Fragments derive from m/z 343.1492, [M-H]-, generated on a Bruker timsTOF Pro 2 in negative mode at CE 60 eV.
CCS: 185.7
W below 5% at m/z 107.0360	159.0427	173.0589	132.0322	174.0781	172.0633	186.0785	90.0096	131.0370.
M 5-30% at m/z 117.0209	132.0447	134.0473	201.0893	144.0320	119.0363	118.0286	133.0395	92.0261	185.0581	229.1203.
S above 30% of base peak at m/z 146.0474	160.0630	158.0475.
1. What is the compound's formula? C17H18F2N6
2. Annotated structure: CC(c1ccc(F)cc1F)N1CCN(c2ncnc3nc[nH]c23)CC1
